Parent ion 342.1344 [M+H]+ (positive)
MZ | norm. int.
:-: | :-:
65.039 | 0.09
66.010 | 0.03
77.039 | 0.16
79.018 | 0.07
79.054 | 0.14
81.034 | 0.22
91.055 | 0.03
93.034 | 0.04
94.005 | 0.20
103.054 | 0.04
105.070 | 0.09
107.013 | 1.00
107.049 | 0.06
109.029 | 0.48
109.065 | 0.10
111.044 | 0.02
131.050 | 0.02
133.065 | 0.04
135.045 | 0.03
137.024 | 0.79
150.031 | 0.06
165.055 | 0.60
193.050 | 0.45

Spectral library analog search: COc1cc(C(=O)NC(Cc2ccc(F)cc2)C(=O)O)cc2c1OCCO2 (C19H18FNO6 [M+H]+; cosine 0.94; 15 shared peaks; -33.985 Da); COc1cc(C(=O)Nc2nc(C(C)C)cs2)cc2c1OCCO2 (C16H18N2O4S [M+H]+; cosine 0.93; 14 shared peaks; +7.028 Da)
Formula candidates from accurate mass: C20H15N5O (-1.6 ppm), C19H19NO5 (+2.3 ppm), C9H17F6N5O2 (-4.5 ppm), C12H22ClF2N5S (+5.5 ppm); 57 CHNOPSFCl formulas within 10 ppm
Molecular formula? C19H19NO5
Which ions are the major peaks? 193.050 C10H9O4+; 165.055 C9H9O3+; 137.024 C7H5O3+; 109.065 C7H9O+; 109.029 C6H5O2+; 107.013 C6H3O2+; 79.054 C6H7+; 77.039 C6H5+
Canonical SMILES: O1CCOc2cc(C(=O)NCC3Cc4ccccc4O3)cc(OC)c21
Best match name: N-[(2,3-dihydro-1-benzofuran-2-yl)methyl]-8-methoxy-2,3-dihydro-1,4-benzodioxine-6-carboxamide
Instrument: Bruker timsTOF Pro 2
Which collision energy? 60 eV
Collision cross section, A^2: 183.7
